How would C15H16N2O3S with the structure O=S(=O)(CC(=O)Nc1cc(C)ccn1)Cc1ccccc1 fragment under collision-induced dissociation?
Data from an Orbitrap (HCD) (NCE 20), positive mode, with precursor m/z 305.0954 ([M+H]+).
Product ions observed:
91.054 : 43.3
109.076 : 20.6
150.079 : 17.9
197.038 : 3.5
199.123 : 10.9
223.123 : 5.6
241.134 : 16.3
305.096 : 100.0
